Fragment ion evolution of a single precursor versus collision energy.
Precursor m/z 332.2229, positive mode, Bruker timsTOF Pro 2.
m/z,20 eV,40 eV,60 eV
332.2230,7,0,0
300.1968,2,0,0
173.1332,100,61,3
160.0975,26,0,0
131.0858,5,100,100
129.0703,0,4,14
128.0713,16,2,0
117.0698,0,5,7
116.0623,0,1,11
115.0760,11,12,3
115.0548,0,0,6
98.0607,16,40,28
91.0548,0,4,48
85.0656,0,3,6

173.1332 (C13H17+) rules the low-energy spectrum, and 131.0858 (C10H11+) rules the high-energy one.
Q: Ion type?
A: [M+H]+
Q: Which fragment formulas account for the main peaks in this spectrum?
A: 173.1332 C13H17+; 160.0975 C7H14NO3+; 131.0858 C10H11+; 129.0703 C10H9+; 128.0713 C6H10NO2+; 116.0623 C9H8+; 115.0760 C6H11O2+; 98.0607 C5H8NO+
Q: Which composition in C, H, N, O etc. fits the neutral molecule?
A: C20H29NO3
Q: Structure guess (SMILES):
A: COC1(C(=O)NC2CCCc3ccc(C(C)C)cc32)CCOCC1
